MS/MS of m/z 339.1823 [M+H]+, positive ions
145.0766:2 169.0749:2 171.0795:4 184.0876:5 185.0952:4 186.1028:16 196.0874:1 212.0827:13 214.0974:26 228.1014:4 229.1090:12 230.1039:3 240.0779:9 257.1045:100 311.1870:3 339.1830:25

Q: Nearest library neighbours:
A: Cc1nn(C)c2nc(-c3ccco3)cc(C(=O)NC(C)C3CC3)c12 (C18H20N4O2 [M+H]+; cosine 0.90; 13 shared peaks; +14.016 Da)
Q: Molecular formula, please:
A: C19H22N4O2
Q: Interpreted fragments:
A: 257.1045 C13H13N4O2+; 214.0974 C12H12N3O+; 186.1028 C11H12N3+
Q: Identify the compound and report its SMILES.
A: Cc1nn(C)c2nc(-c3ccco3)cc(C(=O)NC3CCCCC3)c12
Q: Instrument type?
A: Bruker timsTOF Pro 2
Q: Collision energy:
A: 40 eV
Q: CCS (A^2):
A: 187.8
